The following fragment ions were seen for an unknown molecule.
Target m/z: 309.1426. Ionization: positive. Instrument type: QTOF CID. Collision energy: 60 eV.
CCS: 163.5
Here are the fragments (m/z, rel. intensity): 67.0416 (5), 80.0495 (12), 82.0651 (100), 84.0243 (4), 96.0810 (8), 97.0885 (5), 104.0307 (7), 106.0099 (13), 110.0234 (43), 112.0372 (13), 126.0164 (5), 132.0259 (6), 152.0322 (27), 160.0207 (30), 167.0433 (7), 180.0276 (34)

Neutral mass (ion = [M+H]+): 309.1426 - 1.0073 = 308.1353 Da.
Within 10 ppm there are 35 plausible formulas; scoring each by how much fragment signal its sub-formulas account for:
C13H19F3N2O3 +1.8 ppm, 100%
C11H16N8O3 +2.6 ppm, 93%
C9H21N6O4P -2.8 ppm, 93%
C16H18F2N2O2 +5.5 ppm, 96%
A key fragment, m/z 112.0372, matches C3H5F3N+ derived from C13H19F3N2O3 and has no counterpart in C16H18F2N2O2.
Final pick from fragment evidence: C13H19F3N2O3, at +1.8 ppm, RDBE 4.
Given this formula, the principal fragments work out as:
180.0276 C6H5F3NO2+, loss of C7H15NO
160.0207 C6H4F2NO2+, loss of C7H16FNO
152.0322 C5H5F3NO+, loss of C8H15NO2
112.0372 C3H5F3N+, loss of C10H15NO3
110.0234 C5H4NO2+, loss of C8H16F3NO
106.0099 C3H2F2NO+, loss of C10H18FNO2
82.0651 C5H8N+, loss of C8H12F3NO3
Best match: C1(=O)C(N2CCC(C)C(OC)C2)CC(=O)N1CC(F)(F)F [C13H19F3N2O3]
